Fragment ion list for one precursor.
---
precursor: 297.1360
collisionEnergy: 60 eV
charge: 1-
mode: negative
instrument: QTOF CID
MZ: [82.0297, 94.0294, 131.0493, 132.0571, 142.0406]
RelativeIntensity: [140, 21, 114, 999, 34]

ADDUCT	[M-H]-
FORMULA	C16H18N4O2
SMILES	Cc1cc(CC(=O)Nc2nc3ccccc3n2C(C)C)no1
NAME	2-(5-methyl-1,2-oxazol-3-yl)-N-[1-(propan-2-yl)-1H-1,3-benzodiazol-2-yl]acetamide
